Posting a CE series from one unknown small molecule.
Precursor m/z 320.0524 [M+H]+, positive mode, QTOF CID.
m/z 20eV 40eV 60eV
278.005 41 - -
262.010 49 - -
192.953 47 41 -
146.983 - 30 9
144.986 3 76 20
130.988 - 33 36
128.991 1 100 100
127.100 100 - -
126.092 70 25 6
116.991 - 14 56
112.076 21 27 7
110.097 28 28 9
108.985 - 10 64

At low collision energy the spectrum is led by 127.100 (C7H13NO+); at high energy, 128.991 (C6H3ClF+) takes over.
- What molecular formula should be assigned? C13H15ClFNO3S
- Canonical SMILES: C=CCOC1CCN(S(=O)(=O)c2c(F)cccc2Cl)C1
